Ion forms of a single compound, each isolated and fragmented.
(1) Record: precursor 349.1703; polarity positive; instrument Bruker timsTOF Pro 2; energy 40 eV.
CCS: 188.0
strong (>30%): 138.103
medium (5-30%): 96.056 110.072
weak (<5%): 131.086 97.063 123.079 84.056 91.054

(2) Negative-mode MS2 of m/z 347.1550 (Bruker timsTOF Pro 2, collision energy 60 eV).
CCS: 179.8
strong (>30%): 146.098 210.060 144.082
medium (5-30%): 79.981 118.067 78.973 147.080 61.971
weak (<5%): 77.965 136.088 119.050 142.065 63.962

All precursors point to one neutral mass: 348.1630 from 349.1703 as [M+H]+, 348.1623 from 347.1550 as [M-H]-.
formula	C17H24N4O2S
fragments	from the [M+H]+ precursor, 138.103 C7H12N3+, 131.086 C10H11+, 96.056 C4H6N3+
smiles	Cc1nnc(C(NS(=O)(=O)c2ccc3c(c2)CCCC3)C(C)C)[nH]1
name	N-[2-methyl-1-(5-methyl-4H-1,2,4-triazol-3-yl)propyl]-5,6,7,8-tetrahydronaphthalene-2-sulfonamide
